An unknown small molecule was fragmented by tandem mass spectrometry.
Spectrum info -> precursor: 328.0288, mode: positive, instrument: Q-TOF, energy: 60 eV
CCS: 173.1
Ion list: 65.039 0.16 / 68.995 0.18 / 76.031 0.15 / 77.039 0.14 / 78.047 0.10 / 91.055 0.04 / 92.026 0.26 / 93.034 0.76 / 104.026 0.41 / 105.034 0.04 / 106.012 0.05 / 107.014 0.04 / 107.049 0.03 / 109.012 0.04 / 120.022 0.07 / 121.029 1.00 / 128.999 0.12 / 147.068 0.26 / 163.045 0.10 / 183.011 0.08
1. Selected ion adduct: [M+H]+
2. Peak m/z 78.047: C6H6+
3. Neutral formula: C11H12F3NO3S2
4. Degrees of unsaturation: 5
5. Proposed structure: FC(F)(F)SCCNC(=O)c1ccc(S(C)(=O)=O)cc1
